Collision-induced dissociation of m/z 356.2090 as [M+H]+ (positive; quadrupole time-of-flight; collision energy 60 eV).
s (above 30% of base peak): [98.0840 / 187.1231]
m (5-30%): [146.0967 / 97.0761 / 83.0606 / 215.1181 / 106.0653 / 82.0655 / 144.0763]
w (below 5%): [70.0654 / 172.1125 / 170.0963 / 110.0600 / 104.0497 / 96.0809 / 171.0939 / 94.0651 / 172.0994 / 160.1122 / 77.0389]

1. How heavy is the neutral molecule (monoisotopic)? 355.2008
2. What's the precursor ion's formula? C19H26N5O2+
3. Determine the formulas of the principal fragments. 215.1181 C13H15N2O+, 187.1231 C12H15N2+, 146.0967 C10H12N+, 106.0653 C7H8N+, 98.0840 C5H10N2+, 97.0761 C5H9N2+, 83.0606 C4H7N2+, 82.0655 C5H8N+
4. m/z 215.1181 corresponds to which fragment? C13H15N2O+
5. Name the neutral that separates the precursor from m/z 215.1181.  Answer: C6H11N3O
6. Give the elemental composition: C19H25N5O2
7. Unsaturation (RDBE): 10
8. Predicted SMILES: c1ccc(N2CCCC(N3CCN(Cc4nnc(C)o4)CC3)C2=O)cc1
